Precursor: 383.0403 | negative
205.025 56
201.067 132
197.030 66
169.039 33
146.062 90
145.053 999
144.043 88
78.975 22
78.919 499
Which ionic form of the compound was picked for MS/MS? [M-H]-. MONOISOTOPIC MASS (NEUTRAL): 384.0473. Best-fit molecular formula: C19H17BrN2O2. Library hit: 6-(5-bromo-1,2,3,4-tetrahydroisoquinoline-2-carbonyl)-1,2,3,4-tetrahydroquinolin-2-one. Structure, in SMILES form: O=C1CCc2cc(C(=O)N3CCc4c(Br)cccc4C3)ccc2N1. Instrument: Bruker timsTOF Pro 2. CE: 60 eV. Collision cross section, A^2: 191.7.
